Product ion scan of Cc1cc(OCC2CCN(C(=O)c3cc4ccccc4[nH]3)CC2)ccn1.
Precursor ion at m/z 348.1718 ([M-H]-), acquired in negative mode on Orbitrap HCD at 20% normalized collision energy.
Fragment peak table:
```
348.171 / 1.00
108.045 / 0.50
207.092 / 0.04
239.118 / 0.03
```
